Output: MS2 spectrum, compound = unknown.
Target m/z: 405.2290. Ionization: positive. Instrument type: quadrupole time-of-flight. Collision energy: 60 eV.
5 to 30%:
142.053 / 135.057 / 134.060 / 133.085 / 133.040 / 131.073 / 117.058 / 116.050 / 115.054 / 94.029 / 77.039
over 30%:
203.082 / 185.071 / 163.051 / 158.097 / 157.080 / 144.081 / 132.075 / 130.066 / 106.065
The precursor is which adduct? [M+H]+
What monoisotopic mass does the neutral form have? 404.2212
What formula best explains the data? C24H28N4O2
Which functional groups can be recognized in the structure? amide; tertiary amine; benzene ring; pyridine; piperidine
Structure, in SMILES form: Cc1ccc2c(c1)C1CN(C)CCC1N2C(=O)c1cc(C)nc2onc(C(C)C)c12
